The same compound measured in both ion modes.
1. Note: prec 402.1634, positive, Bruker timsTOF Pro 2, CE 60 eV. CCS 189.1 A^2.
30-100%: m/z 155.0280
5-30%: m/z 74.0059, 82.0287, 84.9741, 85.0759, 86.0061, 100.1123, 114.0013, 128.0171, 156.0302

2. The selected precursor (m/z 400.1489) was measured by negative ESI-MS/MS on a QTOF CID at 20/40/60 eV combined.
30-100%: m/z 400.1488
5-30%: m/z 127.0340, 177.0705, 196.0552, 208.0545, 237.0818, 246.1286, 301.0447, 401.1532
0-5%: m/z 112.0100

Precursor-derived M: 401.1561 from 402.1634 as [M+H]+, 401.1562 from 400.1489 as [M-H]-.
What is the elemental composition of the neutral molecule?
C16H27N5O3S2
Major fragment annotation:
from the [M+H]+ precursor, 155.0280 C6H7N2OS+, 128.0171 C5H6NOS+, 114.0013 C4H4NOS+, 100.1123 C6H14N+, 86.0061 C3H4NS+
Canonical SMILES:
CNc1snc(C)c1C(=O)N1CCN(S(=O)(=O)N2CCCCCC2)CC1
